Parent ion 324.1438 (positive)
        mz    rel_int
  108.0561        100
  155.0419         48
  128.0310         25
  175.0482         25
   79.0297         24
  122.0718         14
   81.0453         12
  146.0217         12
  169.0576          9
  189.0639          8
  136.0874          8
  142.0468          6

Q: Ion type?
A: [M+H]+
Q: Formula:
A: C15H16F3N5
Q: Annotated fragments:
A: 175.0482 C7H6F3N2+, 155.0419 C7H5F2N2+, 128.0310 C6H4F2N+, 108.0561 C5H6N3+, 79.0297 C4H3N2+
Q: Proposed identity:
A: 1-(pyrimidin-2-yl)-4-[6-(trifluoromethyl)pyridin-2-yl]-1,4-diazepane
Q: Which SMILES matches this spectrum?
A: FC(F)(F)c1cccc(N2CCCN(c3ncccn3)CC2)n1
Q: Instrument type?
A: Bruker timsTOF Pro 2
Q: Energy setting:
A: 60 eV
Q: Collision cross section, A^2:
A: 160.5
